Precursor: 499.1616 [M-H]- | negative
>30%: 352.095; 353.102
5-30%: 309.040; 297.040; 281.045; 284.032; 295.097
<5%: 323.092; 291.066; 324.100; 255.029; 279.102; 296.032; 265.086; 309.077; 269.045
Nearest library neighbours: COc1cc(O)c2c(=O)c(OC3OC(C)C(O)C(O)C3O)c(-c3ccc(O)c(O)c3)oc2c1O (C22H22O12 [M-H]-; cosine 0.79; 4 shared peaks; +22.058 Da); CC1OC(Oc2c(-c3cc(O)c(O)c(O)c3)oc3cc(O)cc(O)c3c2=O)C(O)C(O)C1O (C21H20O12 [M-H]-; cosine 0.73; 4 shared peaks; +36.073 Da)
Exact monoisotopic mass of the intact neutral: 500.1682
Formulas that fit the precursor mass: C19H27F2N8O2PS (+1.1 ppm), C14H31F2N4O11P (-1.2 ppm), C26H28O10 (+1.3 ppm), C26H30FN2O3PS (-2.0 ppm), C22H32F4O4S2 (+2.1 ppm); 206 CHNOPSFCl formulas within 5 ppm
Which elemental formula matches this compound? C26H28O10
Identify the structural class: Flavonoids
Assigned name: Baohuoside II
Structure, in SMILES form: CC(C)=CCc1c(O)cc(O)c2c(=O)c(OC3OC(C)C(O)C(O)C3O)c(-c3ccc(O)cc3)oc12
Name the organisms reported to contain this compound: Epimedium sagittatum, Epimedium wushanense, Epimedium pubescens and 4 more
MS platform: Orbitrap ID-X
Collision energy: NCE 45%
